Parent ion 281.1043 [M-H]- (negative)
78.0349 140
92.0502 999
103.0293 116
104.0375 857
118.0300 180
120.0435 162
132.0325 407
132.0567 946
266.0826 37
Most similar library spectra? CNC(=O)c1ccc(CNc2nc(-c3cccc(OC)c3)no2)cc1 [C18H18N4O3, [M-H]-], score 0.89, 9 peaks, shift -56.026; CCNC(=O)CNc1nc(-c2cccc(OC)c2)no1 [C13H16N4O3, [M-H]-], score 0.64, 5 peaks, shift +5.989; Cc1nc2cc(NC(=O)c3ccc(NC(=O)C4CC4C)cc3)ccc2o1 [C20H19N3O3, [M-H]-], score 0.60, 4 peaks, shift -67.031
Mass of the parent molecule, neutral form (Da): 282.1117
Formulas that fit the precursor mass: C15H14N4O2 (-0.4 ppm), C10H17F3N4S (-3.6 ppm), C8H11FN10O (+5.1 ppm), C13H19N2O3P (-6.2 ppm), C8H19N4O5P (+8.0 ppm); 27 CHNOPSFCl formulas within 10 ppm
Neutral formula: C15H14N4O2
Functional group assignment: methoxy; benzene ring; pyridine
Resolved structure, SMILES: COc1cccc(-c2noc(NCc3ccncc3)n2)c1
Putative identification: 3-(3-methoxyphenyl)-N-[(pyridin-4-yl)methyl]-1,2,4-oxadiazol-5-amine
Instrument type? Bruker timsTOF Pro 2
Which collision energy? 40 eV
CCS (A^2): 183.3
